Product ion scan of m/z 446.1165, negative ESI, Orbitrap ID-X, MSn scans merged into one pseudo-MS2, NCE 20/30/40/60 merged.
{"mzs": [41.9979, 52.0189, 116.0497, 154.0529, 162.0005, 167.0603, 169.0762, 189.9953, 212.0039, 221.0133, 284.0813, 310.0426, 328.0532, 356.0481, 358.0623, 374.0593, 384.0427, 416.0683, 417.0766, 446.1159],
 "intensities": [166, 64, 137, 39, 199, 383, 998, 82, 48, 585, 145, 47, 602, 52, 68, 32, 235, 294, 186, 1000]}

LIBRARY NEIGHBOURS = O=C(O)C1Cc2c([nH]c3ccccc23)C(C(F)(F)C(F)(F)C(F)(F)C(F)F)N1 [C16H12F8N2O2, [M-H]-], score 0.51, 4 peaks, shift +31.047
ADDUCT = [M-H]-
FORMULA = C24H21N3O4S
NAME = METHYL 5-{1H,4H,5H-BENZO[G]INDAZOLE-3-AMIDO}-3-ETHOXY-1-BENZOTHIOPHENE-2-CARBOXYLATE
SMILES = c1cc2sc(C(=O)OC)c(OCC)c2cc1NC(=O)c1[nH]nc2c1CCc1ccccc1-2
